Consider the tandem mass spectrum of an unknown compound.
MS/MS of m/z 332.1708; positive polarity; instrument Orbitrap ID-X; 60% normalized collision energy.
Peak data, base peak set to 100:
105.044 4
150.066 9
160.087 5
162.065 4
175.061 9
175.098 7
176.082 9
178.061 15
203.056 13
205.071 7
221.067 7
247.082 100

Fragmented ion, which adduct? [M+H]+
exact_mass_neutral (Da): 331.1644
Which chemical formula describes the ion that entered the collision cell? C16H22N5O3+
Which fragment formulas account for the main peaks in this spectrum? 247.082 C11H11N4O3+, 203.056 C9H7N4O2+, 175.061 C8H7N4O+
Fragment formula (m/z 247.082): C11H11N4O3+
Which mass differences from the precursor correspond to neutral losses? C5H11N (piperidine) to 247.082
Determine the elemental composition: C16H21N5O3
Compute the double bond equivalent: 9
What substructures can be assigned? tertiary amine, piperidine, imidazole, pyrimidine
SMILES: Cc1cn2c(nc3c2c(=O)n(CCN2CCCCC2)c(=O)n3C)o1
